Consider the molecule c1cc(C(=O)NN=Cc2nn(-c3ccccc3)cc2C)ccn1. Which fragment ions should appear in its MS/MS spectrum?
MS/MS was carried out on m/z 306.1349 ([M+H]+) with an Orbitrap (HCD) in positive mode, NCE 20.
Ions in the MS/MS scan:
High: 306.135 | Mid: 80.049,184.087,123.055 | Low: 104.049,106.029,159.091
